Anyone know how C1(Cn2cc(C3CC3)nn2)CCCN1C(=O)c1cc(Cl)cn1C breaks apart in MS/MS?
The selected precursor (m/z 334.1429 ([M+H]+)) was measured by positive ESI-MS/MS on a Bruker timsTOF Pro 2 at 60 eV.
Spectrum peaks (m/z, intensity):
142.0059;100 C6H5ClNO+|114.0109;25 C5H5ClN+|87.0003;13|78.0346;11 C5H4N+|128.0265;6|
225.0796;4 C11H14ClN2O+|84.0815;2 C5H10N+
